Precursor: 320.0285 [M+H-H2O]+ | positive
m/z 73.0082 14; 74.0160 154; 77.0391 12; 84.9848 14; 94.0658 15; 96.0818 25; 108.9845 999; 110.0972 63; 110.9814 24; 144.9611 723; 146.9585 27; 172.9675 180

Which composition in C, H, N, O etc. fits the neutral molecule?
C13H17Cl2NO3S
Fragment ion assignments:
144.9611 C6H3Cl2+; 108.9845 C6H2Cl+; 74.0160 C6H2+
In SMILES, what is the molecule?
CC(C)(O)C1CCCN1S(=O)(=O)c1ccc(Cl)c(Cl)c1
MS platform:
Bruker timsTOF Pro 2
CE:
60 eV
CCS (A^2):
166.2
